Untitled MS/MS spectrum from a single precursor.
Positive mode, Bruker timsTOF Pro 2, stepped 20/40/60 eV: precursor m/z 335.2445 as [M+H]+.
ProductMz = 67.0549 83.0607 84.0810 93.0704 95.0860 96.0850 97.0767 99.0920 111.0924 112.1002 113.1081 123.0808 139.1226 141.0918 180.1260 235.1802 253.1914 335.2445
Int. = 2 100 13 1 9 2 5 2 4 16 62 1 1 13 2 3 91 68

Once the [M+H]+ adduct is accounted for, M = 335.2445 - 1.0073 = 334.2372 Da.
Got 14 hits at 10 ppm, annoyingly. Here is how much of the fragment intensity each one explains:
C18H30N4O2 +1.0 ppm, 99%
C13H31ClN8 +3.6 ppm, 93%
C11H27FN10O +5.7 ppm, 99%
C16H29F3N4 +8.4 ppm, 94%
C14H26N10 +9.1 ppm, 96%
Tied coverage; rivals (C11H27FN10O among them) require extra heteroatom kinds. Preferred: C18H30N4O2, +1.0 ppm, RDBE 6.
Assigned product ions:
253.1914 C14H25N2O2+, loss of C4H6N2
141.0918 C8H13O2+, loss of C10H18N4
113.1081 C6H13N2+, loss of C12H18N2O2
112.1002 C6H12N2+, loss of C12H19N2O2
83.0607 C4H7N2+, loss of C14H24N2O2
We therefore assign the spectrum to CCC1CC(C(=O)N2CCN(CC)C(c3nccn3C)C2)CCO1, a compound of formula C18H30N4O2.
